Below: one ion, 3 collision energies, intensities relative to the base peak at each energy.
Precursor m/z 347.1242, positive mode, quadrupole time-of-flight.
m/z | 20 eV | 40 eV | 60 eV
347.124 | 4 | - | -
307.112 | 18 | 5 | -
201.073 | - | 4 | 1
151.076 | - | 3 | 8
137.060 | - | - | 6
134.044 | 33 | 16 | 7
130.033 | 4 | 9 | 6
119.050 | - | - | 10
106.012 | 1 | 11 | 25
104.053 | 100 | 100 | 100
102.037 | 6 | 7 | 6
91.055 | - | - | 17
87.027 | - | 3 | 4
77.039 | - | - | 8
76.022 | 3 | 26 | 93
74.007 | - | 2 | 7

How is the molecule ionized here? [M+H]+
Candidate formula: C15H20F2N2O3S
Translate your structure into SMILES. COc1ccc(CCNC(=O)N2CCSCC2)cc1OC(F)F
